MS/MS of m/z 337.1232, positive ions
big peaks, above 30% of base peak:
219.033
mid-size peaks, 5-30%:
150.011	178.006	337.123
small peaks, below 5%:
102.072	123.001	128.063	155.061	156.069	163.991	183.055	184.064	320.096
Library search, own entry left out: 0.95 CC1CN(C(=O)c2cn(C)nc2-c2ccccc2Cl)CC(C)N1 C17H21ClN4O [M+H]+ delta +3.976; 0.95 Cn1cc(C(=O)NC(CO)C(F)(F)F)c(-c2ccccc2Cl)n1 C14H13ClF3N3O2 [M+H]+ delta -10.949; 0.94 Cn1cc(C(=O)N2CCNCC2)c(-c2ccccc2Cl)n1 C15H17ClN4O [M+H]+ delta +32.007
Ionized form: [M+H]+
Molecular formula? C16H18ClFN4O
Label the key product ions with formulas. 219.033 C11H8ClN2O+
Suggested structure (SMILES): Cn1cc(C(=O)NCC2CC(F)CN2)c(-c2ccccc2Cl)n1
Instrument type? Bruker timsTOF Pro 2
Collision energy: 20/40/60 eV combined
CCS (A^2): 176.8
